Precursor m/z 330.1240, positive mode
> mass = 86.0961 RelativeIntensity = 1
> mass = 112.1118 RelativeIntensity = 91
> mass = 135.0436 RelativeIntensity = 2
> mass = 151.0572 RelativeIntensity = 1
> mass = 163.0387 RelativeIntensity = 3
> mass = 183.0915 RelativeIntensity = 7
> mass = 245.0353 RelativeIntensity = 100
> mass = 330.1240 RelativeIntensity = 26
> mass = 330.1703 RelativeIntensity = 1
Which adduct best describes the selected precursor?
[M+H]+
Formula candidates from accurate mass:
C13H15N9S (-1.2 ppm), C15H18F3N3S (-1.9 ppm), C14H21Cl2N5 (-2.1 ppm); 31 CHNOPSFCl formulas within 5 ppm
Elemental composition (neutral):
C15H18F3N3S
Give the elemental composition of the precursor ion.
C15H19F3N3S+
Which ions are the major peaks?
245.0353 C10H8F3N2S+; 112.1118 C7H14N+
Give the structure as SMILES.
C1CCCCN1CCSc1nc(C(F)(F)F)cc(C)c1C#N
Instrument:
Orbitrap ID-X
CE:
NCE 30
